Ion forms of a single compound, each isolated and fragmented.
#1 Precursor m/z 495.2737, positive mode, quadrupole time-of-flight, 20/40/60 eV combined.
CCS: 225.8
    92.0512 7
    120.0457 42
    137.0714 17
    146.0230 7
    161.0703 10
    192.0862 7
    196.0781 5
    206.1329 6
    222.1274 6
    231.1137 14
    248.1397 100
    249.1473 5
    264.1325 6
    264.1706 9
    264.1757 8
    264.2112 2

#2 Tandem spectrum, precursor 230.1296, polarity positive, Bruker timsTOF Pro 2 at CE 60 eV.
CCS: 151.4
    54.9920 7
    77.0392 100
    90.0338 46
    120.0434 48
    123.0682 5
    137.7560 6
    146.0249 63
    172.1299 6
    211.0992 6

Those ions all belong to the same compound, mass 247.1332 from 495.2737 as [2M+H]+; 247.1329 from 230.1296 as [M+H-H2O]+.
Formula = C13H17N3O2
Fragments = from the [M+H-H2O]+ precursor, 120.0434 C7H6NO+, 90.0338 C6H4N+, 77.0392 C6H5+
Smiles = NC(=O)c1ccccc1NC(=O)CC1(N)CCC1
